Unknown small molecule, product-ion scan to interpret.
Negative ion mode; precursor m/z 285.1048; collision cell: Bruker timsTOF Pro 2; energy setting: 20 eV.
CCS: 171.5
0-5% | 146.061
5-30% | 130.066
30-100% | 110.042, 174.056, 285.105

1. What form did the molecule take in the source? [M-H]-
2. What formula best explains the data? C16H15FN2O2
3. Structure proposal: Cc1ccc(C(=O)NCC(=O)Nc2ccc(F)cc2)cc1
